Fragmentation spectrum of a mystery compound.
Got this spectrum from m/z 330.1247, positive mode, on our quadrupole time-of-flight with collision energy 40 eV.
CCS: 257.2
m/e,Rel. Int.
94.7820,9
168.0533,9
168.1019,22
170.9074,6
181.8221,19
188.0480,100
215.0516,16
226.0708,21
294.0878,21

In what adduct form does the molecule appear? [M+H]+. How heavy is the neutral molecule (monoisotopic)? 329.1176. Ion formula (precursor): C17H17FN3O3+. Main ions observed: 294.0878 C16H12N3O3+. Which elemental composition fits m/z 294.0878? C16H12N3O3+. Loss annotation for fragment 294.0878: CH5F. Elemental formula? C17H16FN3O3. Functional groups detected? amide, benzene ring, pyridine, pyrrolidine, aryl fluoride. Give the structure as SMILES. NC(=O)c1ccc(C(=O)N2CCC(Oc3cccc(F)c3)C2)cn1. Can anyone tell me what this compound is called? 5-[3-(3-fluorophenoxy)pyrrolidine-1-carbonyl]pyridine-2-carboxamide.
